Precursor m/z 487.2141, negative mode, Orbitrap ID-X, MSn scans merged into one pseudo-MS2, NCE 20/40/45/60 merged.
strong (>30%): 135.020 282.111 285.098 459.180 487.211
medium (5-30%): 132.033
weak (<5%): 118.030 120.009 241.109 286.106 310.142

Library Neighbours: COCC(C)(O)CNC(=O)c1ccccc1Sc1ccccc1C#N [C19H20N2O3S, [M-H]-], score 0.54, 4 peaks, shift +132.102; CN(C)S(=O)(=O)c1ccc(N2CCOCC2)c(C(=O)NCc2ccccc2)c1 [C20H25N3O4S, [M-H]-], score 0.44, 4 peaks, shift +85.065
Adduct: [M-H]-
Formula: C23H32N6O4S
Precursor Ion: C23H31N6O4S-
Fragments: 459.180 C21H27N6O4S-
Groups: tertiary amine; sulfonamide; benzene ring; piperazine; imidazole
Smiles: CCCc1nc(C)c2c(=O)nc(-c3cc(S(=O)(=O)N4CCN(CC)CC4)ccc3OCC)[nH]n12
